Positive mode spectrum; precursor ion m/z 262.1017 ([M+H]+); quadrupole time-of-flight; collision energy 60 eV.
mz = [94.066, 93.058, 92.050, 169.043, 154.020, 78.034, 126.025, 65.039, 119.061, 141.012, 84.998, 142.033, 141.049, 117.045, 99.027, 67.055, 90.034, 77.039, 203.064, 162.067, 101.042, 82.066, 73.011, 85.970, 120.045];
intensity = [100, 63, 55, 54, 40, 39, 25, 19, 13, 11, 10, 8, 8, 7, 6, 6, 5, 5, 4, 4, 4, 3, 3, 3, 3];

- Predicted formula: C13H15N3OS
- Loss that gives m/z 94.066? C7H8N2OS
- Which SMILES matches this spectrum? CCc1nc(NC(=O)c2ccc(C)nc2)sc1C
